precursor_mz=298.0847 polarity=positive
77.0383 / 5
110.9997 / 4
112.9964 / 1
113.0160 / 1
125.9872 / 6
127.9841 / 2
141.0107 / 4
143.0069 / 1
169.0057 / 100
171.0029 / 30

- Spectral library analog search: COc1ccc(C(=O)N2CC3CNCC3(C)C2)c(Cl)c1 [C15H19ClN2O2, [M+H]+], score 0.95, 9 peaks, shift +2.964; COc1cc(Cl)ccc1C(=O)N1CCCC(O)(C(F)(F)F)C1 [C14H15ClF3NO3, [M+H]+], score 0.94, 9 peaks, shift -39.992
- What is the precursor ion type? [M+H]+
- Which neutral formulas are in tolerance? C14H16ClNO4 (+2.1 ppm), C12H12FN3O5 (+4.5 ppm), C9H17Cl2N5O2 (+5.0 ppm); 46 CHNOPSFCl formulas within 10 ppm
- Determine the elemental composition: C14H16ClNO4
- Proposed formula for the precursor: C14H17ClNO4+
- Key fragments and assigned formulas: 169.0057 C8H6ClO2+; 125.9872 C6H3ClO+; 77.0383 C6H5+
- what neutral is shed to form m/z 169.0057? C6H11NO2
- What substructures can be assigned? carboxylic acid, amide, methoxy, benzene ring, piperidine, aryl chloride
- Best-matching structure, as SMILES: COc1ccc(C(=O)N2CCC(C(=O)O)CC2)c(Cl)c1
- MS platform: Bruker timsTOF Pro 2
- CE: 40 eV
- Collision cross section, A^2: 164.3
